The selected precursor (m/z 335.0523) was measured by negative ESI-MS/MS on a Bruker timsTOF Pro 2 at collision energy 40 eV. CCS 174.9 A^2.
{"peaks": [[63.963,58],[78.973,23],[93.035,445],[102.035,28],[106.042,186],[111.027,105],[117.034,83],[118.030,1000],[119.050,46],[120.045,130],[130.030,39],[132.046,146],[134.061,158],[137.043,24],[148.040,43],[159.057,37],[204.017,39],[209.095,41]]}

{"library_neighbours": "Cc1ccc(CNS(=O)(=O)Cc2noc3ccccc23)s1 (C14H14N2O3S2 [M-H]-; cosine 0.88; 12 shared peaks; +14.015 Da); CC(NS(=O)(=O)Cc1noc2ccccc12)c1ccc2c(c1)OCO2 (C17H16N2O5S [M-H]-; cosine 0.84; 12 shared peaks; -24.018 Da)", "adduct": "[M-H]-", "neutral_mass": "336.0602", "candidate_formulas": "C15H16N2O3S2 (-2.0 ppm), C9H22Cl2N4OS2 (-4.9 ppm), C11H12N8OS2 (+6.0 ppm), C13H21O4PS2 (-6.9 ppm), C10H13F5N2O3S (+8.5 ppm); 112 CHNOPSFCl formulas within 10 ppm", "formula": "C15H16N2O3S2", "fragments": "134.061 C8H8NO-; 132.046 C8H6NO-; 130.030 C8H4NO-; 120.045 C7H6NO-; 118.030 C7H4NO-; 117.034 C8H5O-; 111.027 C6H7S-; 63.963 O2S-", "rdbe": "9", "smiles": "CCc1ccsc1CNS(=O)(=O)Cc1noc2ccccc12"}
